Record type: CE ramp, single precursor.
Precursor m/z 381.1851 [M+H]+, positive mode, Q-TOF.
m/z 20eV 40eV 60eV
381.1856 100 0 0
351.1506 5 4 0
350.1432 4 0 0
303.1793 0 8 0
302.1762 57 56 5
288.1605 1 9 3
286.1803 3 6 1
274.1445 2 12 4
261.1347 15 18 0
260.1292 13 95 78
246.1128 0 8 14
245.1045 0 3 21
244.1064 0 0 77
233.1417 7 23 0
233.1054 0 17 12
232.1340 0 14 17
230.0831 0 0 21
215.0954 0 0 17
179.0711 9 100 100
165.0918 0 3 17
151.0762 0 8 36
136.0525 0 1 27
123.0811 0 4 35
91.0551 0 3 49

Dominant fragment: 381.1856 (C19H29N2O4S+) at low energy, 179.0711 (C10H11O3+) at high energy.
FORMULA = C19H28N2O4S
SMILES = CN=S1(=O)CCCC2(CCCN2C(=O)c2cc(OC)c(C)c(OC)c2)C1
